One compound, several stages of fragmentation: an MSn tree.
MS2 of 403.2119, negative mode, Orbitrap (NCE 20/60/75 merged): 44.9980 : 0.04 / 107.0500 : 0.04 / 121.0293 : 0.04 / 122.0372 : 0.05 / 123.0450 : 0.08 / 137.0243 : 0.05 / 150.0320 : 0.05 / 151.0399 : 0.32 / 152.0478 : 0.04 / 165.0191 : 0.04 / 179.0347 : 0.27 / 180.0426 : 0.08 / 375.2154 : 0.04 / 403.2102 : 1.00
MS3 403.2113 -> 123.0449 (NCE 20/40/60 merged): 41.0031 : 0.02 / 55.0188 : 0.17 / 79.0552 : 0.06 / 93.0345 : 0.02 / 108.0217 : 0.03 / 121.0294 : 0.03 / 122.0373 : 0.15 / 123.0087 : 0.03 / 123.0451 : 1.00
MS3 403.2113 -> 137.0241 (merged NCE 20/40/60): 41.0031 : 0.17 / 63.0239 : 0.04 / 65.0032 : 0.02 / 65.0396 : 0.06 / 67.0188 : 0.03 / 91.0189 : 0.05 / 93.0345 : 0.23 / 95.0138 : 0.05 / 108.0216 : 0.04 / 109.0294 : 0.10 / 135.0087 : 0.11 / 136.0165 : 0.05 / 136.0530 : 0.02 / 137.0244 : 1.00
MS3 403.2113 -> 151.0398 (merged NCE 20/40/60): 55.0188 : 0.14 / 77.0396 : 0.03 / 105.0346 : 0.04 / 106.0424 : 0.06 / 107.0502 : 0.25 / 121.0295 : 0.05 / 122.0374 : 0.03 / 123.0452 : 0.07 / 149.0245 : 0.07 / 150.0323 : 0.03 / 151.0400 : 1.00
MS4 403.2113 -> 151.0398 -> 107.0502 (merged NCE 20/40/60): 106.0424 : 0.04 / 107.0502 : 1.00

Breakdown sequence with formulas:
C23H31O6- -(C16H24O4)-> C7H7O2-
C23H31O6- -(C16H26O3)-> C7H5O3-
C23H31O6- -(C15H24O3)-> C8H7O3- -(CO2)-> C7H7O-
Question: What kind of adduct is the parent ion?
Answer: [M-H]-
Question: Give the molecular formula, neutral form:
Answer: C23H32O6
Question: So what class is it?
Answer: Organoheterocyclic compounds / Benzofurans
Question: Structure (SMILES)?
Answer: CC1CCC2C(C)(C)C(O)C(O)CC2(C)C12Cc1c(O)cc(CO)c(C=O)c1O2
Question: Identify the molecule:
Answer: Mer NF5003B
